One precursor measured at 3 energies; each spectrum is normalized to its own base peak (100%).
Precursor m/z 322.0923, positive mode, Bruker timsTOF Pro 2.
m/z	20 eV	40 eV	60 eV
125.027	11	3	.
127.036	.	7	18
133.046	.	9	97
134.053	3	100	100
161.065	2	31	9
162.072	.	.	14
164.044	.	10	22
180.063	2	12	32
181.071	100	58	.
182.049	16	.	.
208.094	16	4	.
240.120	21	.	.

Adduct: [M+H]+
Formula: C13H17F2NO4S
Smiles: COCCS(=O)(=O)N1CC(O)CC1c1cc(F)ccc1F
